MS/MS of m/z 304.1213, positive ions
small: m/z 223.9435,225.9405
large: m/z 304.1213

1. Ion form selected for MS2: [M+H]+
2. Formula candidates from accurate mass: C16H18ClN3O (+0.6 ppm), C8H22ClN5O3S (+2.8 ppm), C14H14FN5O2 (+2.9 ppm), C13H19ClFN3O2 (-3.2 ppm); 18 CHNOPSFCl formulas within 5 ppm
3. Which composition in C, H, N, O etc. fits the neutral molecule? C16H18ClN3O
4. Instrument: Orbitrap ID-X
5. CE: NCE 20
